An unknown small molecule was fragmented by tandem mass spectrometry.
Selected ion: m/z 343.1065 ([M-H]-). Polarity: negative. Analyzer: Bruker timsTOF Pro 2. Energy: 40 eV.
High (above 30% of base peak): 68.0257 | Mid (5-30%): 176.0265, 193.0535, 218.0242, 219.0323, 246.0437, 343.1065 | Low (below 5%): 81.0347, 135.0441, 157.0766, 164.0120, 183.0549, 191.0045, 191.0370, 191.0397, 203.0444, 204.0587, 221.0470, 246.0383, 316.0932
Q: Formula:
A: C16H17ClN6O
Q: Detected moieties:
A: amide, benzene ring, pyrazole, aryl chloride
Q: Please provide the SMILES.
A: CCc1c(NC(=O)C(C)n2cncn2)cnn1-c1cccc(Cl)c1
